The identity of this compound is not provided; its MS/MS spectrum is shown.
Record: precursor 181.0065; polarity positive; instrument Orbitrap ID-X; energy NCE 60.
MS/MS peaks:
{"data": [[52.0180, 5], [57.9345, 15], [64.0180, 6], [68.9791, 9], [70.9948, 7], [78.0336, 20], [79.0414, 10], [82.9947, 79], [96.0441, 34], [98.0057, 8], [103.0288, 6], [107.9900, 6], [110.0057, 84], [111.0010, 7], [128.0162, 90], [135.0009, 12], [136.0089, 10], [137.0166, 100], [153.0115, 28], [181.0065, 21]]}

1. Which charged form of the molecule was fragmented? [M+H]+
2. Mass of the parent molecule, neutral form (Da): 179.9993
3. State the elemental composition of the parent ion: C7H5N2O2S+
4. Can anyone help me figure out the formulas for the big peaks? 153.0115 C6H5N2OS+, 137.0166 C6H5N2S+, 136.0089 C6H4N2S+, 135.0009 C6H3N2S+
5. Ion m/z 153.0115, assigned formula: C6H5N2OS+
6. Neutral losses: CO (carbon monoxide) to 153.0115, CO2 (carbon dioxide) to 137.0166, CH2O2 (formic acid (or H2O + CO)) to 135.0009
7. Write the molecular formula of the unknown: C7H4N2O2S
8. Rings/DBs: 7
9. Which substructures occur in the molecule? carboxylic acid; pyridine; thiazole
10. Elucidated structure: O=C(O)c1ccnc2ncsc12
